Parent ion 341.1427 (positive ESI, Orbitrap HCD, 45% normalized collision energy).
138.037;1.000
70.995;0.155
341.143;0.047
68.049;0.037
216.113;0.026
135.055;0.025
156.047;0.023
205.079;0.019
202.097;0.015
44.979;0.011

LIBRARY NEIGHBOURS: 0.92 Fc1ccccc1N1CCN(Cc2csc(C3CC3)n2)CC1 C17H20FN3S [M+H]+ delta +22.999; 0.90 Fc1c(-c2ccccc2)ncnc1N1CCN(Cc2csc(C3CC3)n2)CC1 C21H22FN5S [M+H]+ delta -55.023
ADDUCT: [M+H]+
CANDIDATE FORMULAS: C18H20N4OS (-1.1 ppm), C10H19ClF2N8O (+4.7 ppm), C15H27ClFO3P (-4.7 ppm); 29 CHNOPSFCl formulas within 5 ppm
FORMULA: C18H20N4OS
RDBE: 11
SMILES: c1ccc2oc(N3CCN(Cc4csc(C5CC5)n4)CC3)nc2c1
